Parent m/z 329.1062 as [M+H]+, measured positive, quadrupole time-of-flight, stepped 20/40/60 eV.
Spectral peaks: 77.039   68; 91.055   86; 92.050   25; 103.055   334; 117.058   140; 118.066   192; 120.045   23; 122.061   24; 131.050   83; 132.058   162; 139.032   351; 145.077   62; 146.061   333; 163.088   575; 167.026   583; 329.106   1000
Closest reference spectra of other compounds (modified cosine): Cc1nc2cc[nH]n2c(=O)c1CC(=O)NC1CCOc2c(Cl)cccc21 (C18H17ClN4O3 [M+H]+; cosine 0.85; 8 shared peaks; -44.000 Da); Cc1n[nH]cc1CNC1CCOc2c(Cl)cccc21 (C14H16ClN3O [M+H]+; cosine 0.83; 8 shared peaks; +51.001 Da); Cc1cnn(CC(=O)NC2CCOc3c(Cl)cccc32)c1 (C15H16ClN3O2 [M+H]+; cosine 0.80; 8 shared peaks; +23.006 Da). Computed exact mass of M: 328.0979. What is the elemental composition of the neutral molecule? C18H17ClN2O2. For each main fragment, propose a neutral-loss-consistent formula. 167.026 C9H8ClO+; 146.061 C9H8NO+; 139.032 C8H8Cl+; 118.066 C8H8N+; 103.055 C8H7+. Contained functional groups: amide; benzene ring; pyridine; aryl chloride. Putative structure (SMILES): O=C(NC1CCOc2c(Cl)cccc21)c1cccnc1C1CC1.
